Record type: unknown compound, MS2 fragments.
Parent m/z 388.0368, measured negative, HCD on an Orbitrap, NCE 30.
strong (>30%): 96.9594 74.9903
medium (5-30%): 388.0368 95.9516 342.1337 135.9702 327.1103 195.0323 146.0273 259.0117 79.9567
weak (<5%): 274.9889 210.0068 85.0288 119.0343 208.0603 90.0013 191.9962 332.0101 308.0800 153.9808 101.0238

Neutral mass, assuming [M-H]-: 388.0368 + 1.0073 = 389.0441 Da.
Q: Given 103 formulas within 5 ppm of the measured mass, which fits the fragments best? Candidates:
C12H12FN5O7S -0.2 ppm, 88%
C10H14F3N5O4S2 +0.4 ppm, 88%
C13H16N3O7PS -1.5 ppm, 88%
C14H16ClN3O6S -1.9 ppm, 88%
C11H19NO10S2 -2.5 ppm, 88%
Tied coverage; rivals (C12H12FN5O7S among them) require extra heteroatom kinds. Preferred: C11H19NO10S2, -2.5 ppm, RDBE 3.
Reading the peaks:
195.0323 C6H11O5S-, loss of C5H7NO5S
135.9702 C2H2NO4S-, loss of C9H16O6S
96.9594 HO4S-, loss of C11H17NO6S; hydrogen sulfate
95.9516 O4S-, loss of C11H18NO6S
74.9903 C2H3OS-, loss of C9H15NO9S
Fragment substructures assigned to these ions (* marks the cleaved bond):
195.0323 *SC1OC(CO)C(O)C(O)C1O
135.9702 *CC(*)=NOS(=O)(=O)O
96.9594 *OS(=O)(=O)O
95.9516 *OS(=O)(=O)O
Q: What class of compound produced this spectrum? Organic oxygen compounds > Organooxygen compounds
Assigned: Progoitrin / C11H19NO10S2 / C=CC(O)CC(=NOS(=O)(=O)O)SC1OC(CO)C(O)C(O)C1O
Exact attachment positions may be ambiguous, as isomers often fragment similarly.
